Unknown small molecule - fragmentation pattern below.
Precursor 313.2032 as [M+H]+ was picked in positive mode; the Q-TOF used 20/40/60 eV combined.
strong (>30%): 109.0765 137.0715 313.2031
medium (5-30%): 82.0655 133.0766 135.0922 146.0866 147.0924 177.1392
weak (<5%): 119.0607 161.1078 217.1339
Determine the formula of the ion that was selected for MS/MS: C18H25N4O+. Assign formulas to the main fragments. 177.1392 C11H17N2+; 147.0924 C9H11N2+; 137.0715 C7H9N2O+; 135.0922 C8H11N2+; 109.0765 C6H9N2+. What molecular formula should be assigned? C18H24N4O. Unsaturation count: 9. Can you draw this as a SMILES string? Cc1cc(C)n(CC(=O)N2c3ccccc3N(C)CCC2C)n1. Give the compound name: 2-(3,5-dimethyl-1H-pyrazol-1-yl)-1-(2,5-dimethyl-2,3,4,5-tetrahydro-1H-1,5-benzodiazepin-1-yl)ethan-1-one.
